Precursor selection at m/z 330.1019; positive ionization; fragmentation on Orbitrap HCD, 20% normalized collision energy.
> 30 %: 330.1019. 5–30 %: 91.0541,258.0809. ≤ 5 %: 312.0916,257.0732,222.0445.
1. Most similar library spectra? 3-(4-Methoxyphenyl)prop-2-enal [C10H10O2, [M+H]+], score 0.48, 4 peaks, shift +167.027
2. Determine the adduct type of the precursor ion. [M+H]+
3. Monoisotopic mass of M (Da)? 329.0946
4. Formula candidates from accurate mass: C15H15N5O2S (-0.1 ppm), C16H21Cl2NO2 (-0.9 ppm), C10H10F3N9O (-4.3 ppm), C12H21F2NO3S2 (+4.7 ppm); 29 CHNOPSFCl formulas within 5 ppm
5. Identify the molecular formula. C15H15N5O2S
6. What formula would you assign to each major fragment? 312.0916 C15H14N5OS+; 258.0809 C12H12N5S+; 91.0541 C7H7+
7. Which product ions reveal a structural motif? 91.0541 = benzyl/tropylium
8. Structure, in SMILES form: CC(Sc1nc2c(N)ncnc2n1Cc1ccccc1)C(=O)O
